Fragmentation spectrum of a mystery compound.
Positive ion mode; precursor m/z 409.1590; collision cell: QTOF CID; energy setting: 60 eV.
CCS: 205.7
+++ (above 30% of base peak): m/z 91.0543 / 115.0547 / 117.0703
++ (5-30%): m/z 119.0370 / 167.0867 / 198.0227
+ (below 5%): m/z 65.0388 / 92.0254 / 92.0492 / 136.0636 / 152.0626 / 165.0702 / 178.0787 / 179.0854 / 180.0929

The [M+H]+ assignment implies a neutral mass of 409.1590 - 1.0073 = 408.1517 Da.
Of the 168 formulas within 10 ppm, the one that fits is C23H24N2O3S (+2.4 ppm, RDBE 13).
Assign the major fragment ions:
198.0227 C8H8NO3S+, loss of C15H17N
119.0370 C7H5NO+, loss of C16H20NO2S
117.0703 C9H9+, loss of C14H16N2O3S
115.0547 C9H7+, loss of C14H18N2O3S
91.0543 C7H7+, loss of C16H18N2O3S; benzyl/tropylium
Rough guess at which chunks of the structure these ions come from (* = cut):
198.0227 *C(=O)c1ccc(NS(C)(=O)=O)cc1
Thus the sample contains N-(1,1-diphenylpropan-2-yl)-4-methanesulfonamidobenzamide (C23H24N2O3S), drawn as C(C)(NC(=O)c1ccc(NS(C)(=O)=O)cc1)C(c1ccccc1)c1ccccc1.
